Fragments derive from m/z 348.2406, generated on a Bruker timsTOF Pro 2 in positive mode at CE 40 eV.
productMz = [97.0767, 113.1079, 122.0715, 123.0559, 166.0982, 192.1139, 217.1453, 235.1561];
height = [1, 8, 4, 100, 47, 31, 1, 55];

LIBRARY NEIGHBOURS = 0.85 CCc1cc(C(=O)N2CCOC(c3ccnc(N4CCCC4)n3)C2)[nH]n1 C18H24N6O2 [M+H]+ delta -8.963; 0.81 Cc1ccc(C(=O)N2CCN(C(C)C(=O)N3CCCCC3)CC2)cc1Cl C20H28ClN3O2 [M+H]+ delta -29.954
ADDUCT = [M+H]+
FORMULA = C18H29N5O2
FRAGMENTS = 235.1561 C12H19N4O+; 192.1139 C10H14N3O+; 166.0982 C8H12N3O+; 123.0559 C6H7N2O+; 122.0715 C6H8N3+; 113.1079 C6H13N2+
RDBE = 7
SMILES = Cc1cc(C(=O)N2CCN(C(C)C(=O)NC3CCCC3)CC2)nn1C
